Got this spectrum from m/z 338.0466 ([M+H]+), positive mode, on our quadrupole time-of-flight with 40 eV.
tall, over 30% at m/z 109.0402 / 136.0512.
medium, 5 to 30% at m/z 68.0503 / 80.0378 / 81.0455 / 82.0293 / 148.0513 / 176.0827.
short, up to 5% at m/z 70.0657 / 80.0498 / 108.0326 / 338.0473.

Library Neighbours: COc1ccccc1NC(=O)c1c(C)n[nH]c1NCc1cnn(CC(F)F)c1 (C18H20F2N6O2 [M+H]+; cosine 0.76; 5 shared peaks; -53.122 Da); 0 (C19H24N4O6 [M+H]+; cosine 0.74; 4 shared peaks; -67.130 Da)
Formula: C15H13Cl2N3O2
Precursor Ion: C15H14Cl2N3O2+
Smiles: O=C(c1ccnnc1)N1CCC(Oc2ccc(Cl)c(Cl)c2)C1
Name: 4-[3-(3,4-dichlorophenoxy)pyrrolidine-1-carbonyl]pyridazine
